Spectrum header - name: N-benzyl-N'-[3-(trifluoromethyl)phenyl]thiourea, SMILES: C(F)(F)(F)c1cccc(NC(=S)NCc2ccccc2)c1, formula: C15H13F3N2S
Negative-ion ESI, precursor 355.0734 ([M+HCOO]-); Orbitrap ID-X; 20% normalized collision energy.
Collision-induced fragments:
[148.022,24] C8H6NS-
[160.037,27] C7H5F3N-
[309.068,100] C15H12F3N2S-
